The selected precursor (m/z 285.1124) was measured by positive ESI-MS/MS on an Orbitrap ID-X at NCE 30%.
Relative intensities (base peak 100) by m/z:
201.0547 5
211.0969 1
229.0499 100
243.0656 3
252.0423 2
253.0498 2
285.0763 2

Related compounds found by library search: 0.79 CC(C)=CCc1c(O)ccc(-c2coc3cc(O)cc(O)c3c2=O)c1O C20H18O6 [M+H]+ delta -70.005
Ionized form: [M+H]+
Write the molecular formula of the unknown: C17H16O4
What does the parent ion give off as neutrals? C4H8 (butene) to 229.0499
Likely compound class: Furanocoumarins
Canonical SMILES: COc1c2ccoc2c(CC=C(C)C)c2oc(=O)ccc12
Compound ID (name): Swietenocoumarin B
Which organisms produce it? Dorstenia gigas, Chloroxylon faho
